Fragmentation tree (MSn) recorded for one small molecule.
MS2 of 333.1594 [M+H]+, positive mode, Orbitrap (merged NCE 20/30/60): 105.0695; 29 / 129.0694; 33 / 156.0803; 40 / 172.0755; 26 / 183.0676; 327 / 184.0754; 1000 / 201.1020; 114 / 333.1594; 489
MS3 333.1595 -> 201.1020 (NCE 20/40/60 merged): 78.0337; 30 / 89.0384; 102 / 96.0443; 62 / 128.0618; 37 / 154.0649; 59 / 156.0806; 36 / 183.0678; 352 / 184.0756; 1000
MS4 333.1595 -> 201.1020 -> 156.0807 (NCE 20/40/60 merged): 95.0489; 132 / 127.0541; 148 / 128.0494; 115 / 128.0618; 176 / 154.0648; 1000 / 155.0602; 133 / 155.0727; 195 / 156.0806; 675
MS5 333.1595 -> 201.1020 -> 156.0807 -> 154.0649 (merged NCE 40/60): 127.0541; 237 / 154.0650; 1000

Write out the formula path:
C21H21N2O2+ -(C9H8O)-> C12H13N2O+ -(CH3NO)-> C11H10N+ -(H2)-> C11H8N+
Question: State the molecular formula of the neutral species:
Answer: C21H20N2O2
Question: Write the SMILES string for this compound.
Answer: Cc1cccc(CC(=O)NCc2cccc(Oc3ccccn3)c2)c1
